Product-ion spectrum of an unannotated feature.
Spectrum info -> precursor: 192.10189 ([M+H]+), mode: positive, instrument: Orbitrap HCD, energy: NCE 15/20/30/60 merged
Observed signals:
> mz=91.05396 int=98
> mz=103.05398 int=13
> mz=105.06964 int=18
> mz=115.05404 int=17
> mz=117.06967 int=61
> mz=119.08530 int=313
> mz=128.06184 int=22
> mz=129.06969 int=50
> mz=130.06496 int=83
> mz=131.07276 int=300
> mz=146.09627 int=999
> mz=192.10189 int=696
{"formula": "C11H13NO2", "smiles": "Cc1cccc2c1CCNC2C(=O)O"}
